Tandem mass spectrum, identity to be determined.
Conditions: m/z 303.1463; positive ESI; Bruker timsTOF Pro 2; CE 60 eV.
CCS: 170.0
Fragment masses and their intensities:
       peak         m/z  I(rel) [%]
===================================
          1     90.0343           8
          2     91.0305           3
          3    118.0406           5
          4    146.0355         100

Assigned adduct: [M+H]+. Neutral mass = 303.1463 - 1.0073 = 302.1390 Da.
Elemental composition C15H18N4O3 (+3.8 ppm, RDBE 9), picked from 32 formulas within 10 ppm.
So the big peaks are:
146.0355 C7H4N3O+, loss of C8H15NO2
118.0406 C6H4N3+, loss of C9H15NO3
90.0343 C6H4N+, loss of C9H15N3O3
Pieces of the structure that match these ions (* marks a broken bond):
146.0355 *C(=O)c1cnn2ncccc12
118.0406 *c1cnn2ncccc12
Assigned: N-[(1R,3R)-3-hydroxy-7-oxaspiro[3.5]nonan-1-yl]pyrazolo[1,5-b]pyridazine-3-carboxamide / C15H18N4O3 / O=C(NC1CC(O)C12CCOCC2)c1cnn2ncccc12
